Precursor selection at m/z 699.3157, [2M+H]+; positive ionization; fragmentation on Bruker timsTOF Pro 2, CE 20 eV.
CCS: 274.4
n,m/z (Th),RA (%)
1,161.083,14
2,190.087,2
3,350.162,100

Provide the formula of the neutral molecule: C19H19N5O2. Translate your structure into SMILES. Cc1cccc(C(=O)NC(C)C(=O)Nc2ccc(-c3nnc[nH]3)cc2)c1.
